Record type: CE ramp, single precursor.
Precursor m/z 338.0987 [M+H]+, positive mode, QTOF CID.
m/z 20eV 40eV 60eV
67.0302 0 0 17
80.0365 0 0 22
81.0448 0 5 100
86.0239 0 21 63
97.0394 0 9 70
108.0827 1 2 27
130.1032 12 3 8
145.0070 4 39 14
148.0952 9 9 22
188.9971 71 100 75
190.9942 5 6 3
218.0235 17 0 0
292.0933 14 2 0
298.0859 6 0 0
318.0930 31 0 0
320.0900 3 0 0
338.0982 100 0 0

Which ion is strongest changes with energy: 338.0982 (C12H18F2N3O4S+) at the low end, 81.0448 (C4H5N2+) at the high end.
FRAGMENTS	318.0930 C12H17FN3O4S+, 292.0933 C11H16F2N3O2S+, 218.0235 C6H8N3O4S+, 188.9971 C5H5N2O4S+, 145.0070 C4H5N2O2S+, 130.1032 C7H13FN+, 97.0394 C4H5N2O+, 81.0448 C4H5N2+
FORMULA	C12H17F2N3O4S
SMILES	CC1CN(S(=O)(=O)c2cnn(CC(=O)O)c2)CC(C)C1(F)F
